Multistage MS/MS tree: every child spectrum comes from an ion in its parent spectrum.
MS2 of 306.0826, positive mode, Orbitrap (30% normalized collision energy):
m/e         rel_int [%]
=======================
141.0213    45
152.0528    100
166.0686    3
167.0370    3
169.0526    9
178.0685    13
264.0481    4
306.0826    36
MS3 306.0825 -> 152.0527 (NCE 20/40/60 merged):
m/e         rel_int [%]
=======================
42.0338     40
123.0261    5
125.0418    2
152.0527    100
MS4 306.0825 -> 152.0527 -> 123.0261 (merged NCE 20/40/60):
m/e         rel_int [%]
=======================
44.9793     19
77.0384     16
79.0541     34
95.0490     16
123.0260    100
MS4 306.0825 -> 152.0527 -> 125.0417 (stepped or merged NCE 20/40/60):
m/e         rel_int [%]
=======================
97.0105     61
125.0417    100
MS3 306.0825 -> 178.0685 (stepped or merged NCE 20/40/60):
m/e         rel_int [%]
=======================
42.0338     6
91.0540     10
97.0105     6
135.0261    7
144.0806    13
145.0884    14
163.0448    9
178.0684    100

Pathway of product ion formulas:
C15H17ClN3S+ -(C7H7ClN2)-> C8H10NS+ -(CH3N)-> C7H7S+
C15H17ClN3S+ -(C7H7ClN2)-> C8H10NS+ -(CHN)-> C7H9S+
C15H17ClN3S+ -(C5H5ClN2)-> C10H12NS+
Q: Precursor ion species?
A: [M+H]+
Q: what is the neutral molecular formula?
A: C15H16ClN3S
Q: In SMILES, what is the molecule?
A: Clc1cnccc1N1CC(N2CCc3sccc3C2)C1
